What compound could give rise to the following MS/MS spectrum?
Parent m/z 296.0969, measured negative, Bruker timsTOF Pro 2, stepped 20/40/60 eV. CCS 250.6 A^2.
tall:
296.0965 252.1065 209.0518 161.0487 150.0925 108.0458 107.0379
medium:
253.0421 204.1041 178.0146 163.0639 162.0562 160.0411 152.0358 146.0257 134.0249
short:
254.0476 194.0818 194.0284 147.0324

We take [M-H]-, so the intact neutral weighs 296.0969 + 1.0073 = 297.1042 Da.
Of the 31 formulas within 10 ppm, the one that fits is C14H19NO4S (+2.3 ppm, RDBE 6).
Identify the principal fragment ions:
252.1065 C13H18NO2S-, loss of carbon dioxide (CO2)
209.0518 C10H11NO2S-, loss of C4H7O2
204.1041 C12H14NO2-, loss of C2H4O2S
163.0639 C9H9NO2-, loss of C5H9O2S
161.0487 C9H7NO2-, loss of C5H11O2S
160.0411 C9H6NO2-, loss of C5H12O2S
150.0925 C9H12NO-, loss of C5H6O3S
108.0458 C6H6NO-, loss of C8H12O3S
107.0379 C6H5NO-, loss of C8H13O3S
The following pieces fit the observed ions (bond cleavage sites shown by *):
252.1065 *c1ccc(OC(C)C)c(NC(=O)C(C)SC)c1
209.0518 *Oc1ccc(*)cc1NC(=O)C(C)SC
204.1041 *c1ccc(OC(C)C)c(NC(=O)C(*)C)c1
150.0925 *Nc1cc(*)ccc1OC(C)C
The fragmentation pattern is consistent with CSC(C)C(=O)Nc1cc(C(=O)O)ccc1OC(C)C, formula C14H19NO4S.
